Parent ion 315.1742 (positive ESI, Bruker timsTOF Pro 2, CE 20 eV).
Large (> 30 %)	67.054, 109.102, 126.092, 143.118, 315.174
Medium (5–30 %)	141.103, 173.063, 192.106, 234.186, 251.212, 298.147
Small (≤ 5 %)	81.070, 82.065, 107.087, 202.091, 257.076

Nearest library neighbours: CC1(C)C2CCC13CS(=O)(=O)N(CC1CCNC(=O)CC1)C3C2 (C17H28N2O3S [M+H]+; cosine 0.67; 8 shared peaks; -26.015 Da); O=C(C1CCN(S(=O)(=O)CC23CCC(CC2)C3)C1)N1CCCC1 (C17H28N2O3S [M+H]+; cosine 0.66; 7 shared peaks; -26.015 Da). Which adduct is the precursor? [M+H]+. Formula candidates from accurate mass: C13H20F2N6O (+0.8 ppm), C15H26N2O3S (+1.6 ppm), C12H25ClF2N4O (-5.0 ppm), C12H24F2N2O5 (+5.1 ppm), C15H26F4S (-7.0 ppm); 33 CHNOPSFCl formulas within 10 ppm. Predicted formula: C15H26N2O3S. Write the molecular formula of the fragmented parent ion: C15H27N2O3S+. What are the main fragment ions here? 298.147 C15H24NO3S+; 192.106 C8H18NO2S+; 173.063 C8H13O2S+; 143.118 C7H15N2O+; 141.103 C7H13N2O+; 126.092 C7H12NO+; 109.102 C8H13+; 67.054 C5H7+. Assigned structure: NC(=O)CC1CCN(S(=O)(=O)CCC2CC2C2CC2)CC1. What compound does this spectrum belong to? rac-2-(1-{2-[(1R,2R)-[1,1'-bi(cyclopropane)]-2-yl]ethanesulfonyl}piperidin-4-yl)acetamide.
